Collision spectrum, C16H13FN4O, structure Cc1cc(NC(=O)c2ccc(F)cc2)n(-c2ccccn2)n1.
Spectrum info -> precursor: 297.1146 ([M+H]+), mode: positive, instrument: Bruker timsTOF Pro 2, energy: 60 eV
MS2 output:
95.030 999
123.025 236
75.024 173
74.016 80
123.036 42
Ion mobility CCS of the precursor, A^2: 168.2
